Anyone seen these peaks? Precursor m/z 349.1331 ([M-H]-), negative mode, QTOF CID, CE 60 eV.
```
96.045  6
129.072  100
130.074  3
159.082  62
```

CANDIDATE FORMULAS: C18H23ClN2O3 (+1.9 ppm), C16H25ClF2N2S (+2.5 ppm), C19H18N4O3 (+7.1 ppm), C14H19ClN8O (+9.5 ppm); 73 CHNOPSFCl formulas within 10 ppm
FORMULA: C18H23ClN2O3
SMILES: C1CC(CNC(=O)C2CCCC(=O)N2)(c2ccc(Cl)cc2)CCO1
NAME: (2R)-N-{[4-(4-chlorophenyl)oxan-4-yl]methyl}-6-oxopiperidine-2-carboxamide
